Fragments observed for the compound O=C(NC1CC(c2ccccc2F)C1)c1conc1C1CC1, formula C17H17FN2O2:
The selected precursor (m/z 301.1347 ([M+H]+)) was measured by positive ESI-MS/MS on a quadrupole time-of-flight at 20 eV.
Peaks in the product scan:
{108.0453, 16}
{109.0460, 10} <C7H6F+>
{129.0706, 3}
{136.0402, 76} <C7H6NO2+>
{147.0611, 2} <C10H8F+>
{149.0770, 100} <C10H10F+>
{153.0670, 6} <C7H9N2O2+>
{301.1357, 20} <C17H18FN2O2+>
